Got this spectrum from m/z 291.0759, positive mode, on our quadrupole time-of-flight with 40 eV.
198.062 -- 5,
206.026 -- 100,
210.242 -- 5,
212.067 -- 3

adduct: [M+H]+
neutral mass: 290.0701
formula: C12H13F3N2OS
precursor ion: C12H14F3N2OS+
fragments: 206.026 C8H7F3NS+
groups: amide; thioether; pyridine; trifluoromethyl
smiles: CC(Sc1ccc(C(F)(F)F)cn1)C(=O)NC1CC1
